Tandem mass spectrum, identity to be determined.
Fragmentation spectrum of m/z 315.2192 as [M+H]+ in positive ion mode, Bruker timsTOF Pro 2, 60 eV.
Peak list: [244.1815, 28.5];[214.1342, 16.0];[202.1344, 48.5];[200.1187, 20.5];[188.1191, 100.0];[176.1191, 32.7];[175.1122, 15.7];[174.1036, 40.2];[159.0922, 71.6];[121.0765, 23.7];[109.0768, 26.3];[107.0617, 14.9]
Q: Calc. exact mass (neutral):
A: 314.2107
Q: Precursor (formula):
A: C18H27N4O+
Q: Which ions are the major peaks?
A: 244.1815 C15H22N3+, 202.1344 C12H16N3+, 188.1191 C11H14N3+, 176.1191 C10H14N3+, 174.1036 C10H12N3+, 159.0922 C10H11N2+, 121.0765 C7H9N2+, 109.0768 C6H9N2+
Q: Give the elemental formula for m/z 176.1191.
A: C10H14N3+
Q: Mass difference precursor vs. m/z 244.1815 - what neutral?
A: C3H5NO
Q: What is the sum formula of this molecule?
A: C18H26N4O
Q: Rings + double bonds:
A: 8
Q: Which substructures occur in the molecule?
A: amide; aniline nitrogen; piperidine; pyrimidine
Q: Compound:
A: N-[(1-{2-cyclopropyl-5H,6H,7H-cyclopenta[d]pyrimidin-4-yl}piperidin-3-yl)methyl]acetamide
Q: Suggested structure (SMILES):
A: CC(=O)NCC1CCCN(c2nc(C3CC3)nc3c2CCC3)C1
